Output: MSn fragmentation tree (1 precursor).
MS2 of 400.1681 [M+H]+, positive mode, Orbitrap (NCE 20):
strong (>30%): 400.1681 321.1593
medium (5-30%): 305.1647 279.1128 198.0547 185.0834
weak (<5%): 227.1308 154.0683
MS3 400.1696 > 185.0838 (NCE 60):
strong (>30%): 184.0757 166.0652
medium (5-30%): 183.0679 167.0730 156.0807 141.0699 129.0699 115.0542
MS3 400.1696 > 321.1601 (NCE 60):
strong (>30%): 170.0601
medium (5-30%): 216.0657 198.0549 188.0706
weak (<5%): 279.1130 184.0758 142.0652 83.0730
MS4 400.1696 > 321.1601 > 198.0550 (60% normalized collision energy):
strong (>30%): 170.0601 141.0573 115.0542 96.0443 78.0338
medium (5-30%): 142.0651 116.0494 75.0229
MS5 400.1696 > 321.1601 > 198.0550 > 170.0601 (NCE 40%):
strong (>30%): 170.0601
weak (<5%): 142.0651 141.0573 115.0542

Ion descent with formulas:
C21H26N3O3S+ -(C9H15N2O2S)-> C12H11NO+
C21H26N3O3S+ -(CH5NOS)-> C20H21N2O2+ -(C8H13N)-> C12H8NO2+ -(CO)-> C11H8NO+
- Which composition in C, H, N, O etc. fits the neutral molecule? C21H25N3O3S
- Structural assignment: CN=S1(=O)CCCC2(CCCN2C(=O)c2cccc(Oc3ccccn3)c2)C1
